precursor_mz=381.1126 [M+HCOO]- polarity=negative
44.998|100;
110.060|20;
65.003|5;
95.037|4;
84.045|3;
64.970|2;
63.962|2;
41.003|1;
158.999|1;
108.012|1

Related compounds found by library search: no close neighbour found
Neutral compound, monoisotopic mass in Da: 336.1144
Formulas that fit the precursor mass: C16H20N2O4S (+0.1 ppm), C19H16F4O (+2.0 ppm), C9H14F6N6O (+3.2 ppm), C11H20F4N2O3S (+3.9 ppm), C13H18F6O3 (-4.8 ppm); 42 CHNOPSFCl formulas within 5 ppm
Formula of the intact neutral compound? C16H20N2O4S
Elucidated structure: CN(C)S(=O)(=O)c1ccc(C(=O)NCCCc2ccccc2)o1
Instrument: Orbitrap ID-X
CE: NCE 60%
